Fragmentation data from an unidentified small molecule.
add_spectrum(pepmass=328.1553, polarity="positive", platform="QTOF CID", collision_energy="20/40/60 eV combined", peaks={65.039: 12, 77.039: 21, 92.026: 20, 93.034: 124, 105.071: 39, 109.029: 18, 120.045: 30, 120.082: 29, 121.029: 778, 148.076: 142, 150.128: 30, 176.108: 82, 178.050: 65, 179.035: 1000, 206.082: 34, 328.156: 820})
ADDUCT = [M+H]+
PRECURSOR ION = C19H22NO4+
DIAGNOSTIC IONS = 77.039 = phenyl
FORMULA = C19H21NO4
RDBE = 10
GROUPS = carboxylic acid, amide, benzene ring
SMILES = CCN(C(=O)c1ccc(OCC(=O)O)cc1)c1cc(C)cc(C)c1
NAME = 2-{4-[(3,5-dimethylphenyl)(ethyl)carbamoyl]phenoxy}acetic acid
